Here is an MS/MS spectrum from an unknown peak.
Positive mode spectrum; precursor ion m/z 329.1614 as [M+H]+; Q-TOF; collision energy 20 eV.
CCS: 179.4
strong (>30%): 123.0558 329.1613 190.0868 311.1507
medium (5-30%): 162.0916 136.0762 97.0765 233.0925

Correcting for [M+H]+, the parent compound comes out at 329.1614 - 1.0073 = 328.1541 Da.
Candidates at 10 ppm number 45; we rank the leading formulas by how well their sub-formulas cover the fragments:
C10H20N10OS -0.3 ppm, 100%
C17H20N4O3 +1.8 ppm, 100%
C12H21ClN8O +4.4 ppm, 100%
C11H21N8O2P +4.9 ppm, 100%
C10H17FN10O2 +6.5 ppm, 100%
Parsimony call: C17H20N4O3 (+1.8 ppm, RDBE 10) beats C10H20N10OS, which covers the fragments equally but needs more heteroatom kinds.
Fragment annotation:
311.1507 C17H19N4O2+, loss of water (H2O)
233.0925 C12H13N2O3+, loss of C5H8N2
190.0868 C11H12NO2+, loss of C6H9N3O
162.0916 C10H12NO+, loss of C7H9N3O2
136.0762 C8H10NO+, loss of C9H11N3O2
123.0558 C6H7N2O+, loss of C11H14N2O2
97.0765 C5H9N2+, loss of C12H12N2O3
Fragment-to-structure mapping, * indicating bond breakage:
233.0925 *C(=O)NC1CCN(c2ccccc2OC)C1=O
190.0868 *C1CCN(c2ccccc2OC)C1=O
136.0762 *CN(*)c1ccccc1OC
123.0558 *C(=O)c1c(C)cnn1C
Hit: N-[1-(2-methoxyphenyl)-2-oxopyrrolidin-3-yl]-1,4-dimethyl-1H-pyrazole-5-carboxamide, C17H20N4O3, COc1ccccc1N1CCC(NC(=O)c2c(C)cnn2C)C1=O
